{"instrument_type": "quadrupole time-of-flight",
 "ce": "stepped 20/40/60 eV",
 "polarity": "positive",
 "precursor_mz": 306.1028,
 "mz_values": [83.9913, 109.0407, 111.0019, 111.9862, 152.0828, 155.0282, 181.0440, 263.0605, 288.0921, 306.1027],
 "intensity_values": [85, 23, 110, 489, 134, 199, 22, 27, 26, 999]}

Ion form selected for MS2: [M+H]+. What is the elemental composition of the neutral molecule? C13H15N5O2S. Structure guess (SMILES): COc1ccnc(N2CCN(C(=O)c3cscn3)CC2)n1. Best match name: 4-methoxy-2-[4-(1,3-thiazole-4-carbonyl)piperazin-1-yl]pyrimidine.
